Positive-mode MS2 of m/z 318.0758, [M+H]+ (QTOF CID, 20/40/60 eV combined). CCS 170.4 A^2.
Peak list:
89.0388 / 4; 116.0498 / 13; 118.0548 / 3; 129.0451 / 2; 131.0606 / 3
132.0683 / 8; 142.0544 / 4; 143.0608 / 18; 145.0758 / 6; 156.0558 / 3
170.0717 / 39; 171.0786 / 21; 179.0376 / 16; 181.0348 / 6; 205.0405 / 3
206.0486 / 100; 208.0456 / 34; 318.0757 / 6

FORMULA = C14H12ClN5O2
GROUPS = amide, pyridine, pyrazole, aryl chloride
SMILES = c1(C)ccc(CNC(=O)c2ccon2)c(-n2cc(Cl)cn2)n1
